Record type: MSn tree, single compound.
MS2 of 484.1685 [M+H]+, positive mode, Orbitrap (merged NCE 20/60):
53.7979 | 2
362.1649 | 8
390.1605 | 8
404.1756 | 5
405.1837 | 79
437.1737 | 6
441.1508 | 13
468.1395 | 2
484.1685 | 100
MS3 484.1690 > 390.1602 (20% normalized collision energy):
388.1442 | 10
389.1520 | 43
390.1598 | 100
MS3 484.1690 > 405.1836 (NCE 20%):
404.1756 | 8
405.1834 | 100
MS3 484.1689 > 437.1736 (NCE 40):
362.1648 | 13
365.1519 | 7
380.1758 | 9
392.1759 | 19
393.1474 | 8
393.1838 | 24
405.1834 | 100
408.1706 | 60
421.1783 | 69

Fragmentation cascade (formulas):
C28H26N3O3S+ -(C2H6O2S)-> C26H20N3O+
C28H26N3O3S+ -(CH3O2S)-> C27H23N3O+
C28H26N3O3S+ -(CH3S)-> C27H23N3O3+
1. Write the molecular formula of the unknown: C28H25N3O3S
2. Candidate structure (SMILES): COc1ccc2cc(-c3c(-c4ccncc4)nc(-c4ccc(S(C)(=O)=O)cc4C)n3C)ccc2c1
